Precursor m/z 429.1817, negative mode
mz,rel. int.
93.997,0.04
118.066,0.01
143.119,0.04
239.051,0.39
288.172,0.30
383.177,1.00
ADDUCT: [M+HCOO]-
FORMULA: C17H28N4O4S
FRAGMENTS: 383.177 C17H27N4O4S-; 288.172 C16H22N3O2-; 143.119 C7H15N2O-
SMILES: CNS(=O)(=O)Cc1ccc(CNC(=O)N(C)CC(=O)NC(C)(C)C)cc1
NAME: N-tert-butyl-2-{methyl[({4-[(methylsulfamoyl)methyl]phenyl}methyl)carbamoyl]amino}acetamide
INSTRUMENT: Bruker timsTOF Pro 2
COLLISION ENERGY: 20 eV
CCS: 195.0
